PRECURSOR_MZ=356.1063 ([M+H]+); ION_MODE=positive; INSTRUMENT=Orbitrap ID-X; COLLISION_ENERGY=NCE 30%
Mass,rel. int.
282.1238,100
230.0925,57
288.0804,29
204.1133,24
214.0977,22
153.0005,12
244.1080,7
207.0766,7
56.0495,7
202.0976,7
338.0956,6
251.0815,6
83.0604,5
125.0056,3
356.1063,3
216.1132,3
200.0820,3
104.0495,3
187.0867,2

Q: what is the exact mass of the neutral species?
355.0991
Identify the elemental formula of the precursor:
C18H18N3O3S+
What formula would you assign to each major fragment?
288.0804 C14H14N3O2S+; 282.1238 C16H16N3O2+; 230.0925 C12H12N3O2+; 214.0977 C12H12N3O+; 204.1133 C11H14N3O+
Label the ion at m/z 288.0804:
C14H14N3O2S+
If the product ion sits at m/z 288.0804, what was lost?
C4H4O
Give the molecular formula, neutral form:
C18H17N3O3S
What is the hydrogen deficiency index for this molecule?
12
Structure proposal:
Cc1c(N2C(=O)CSC2c2ccco2)c(=O)n(-c2ccccc2)n1C
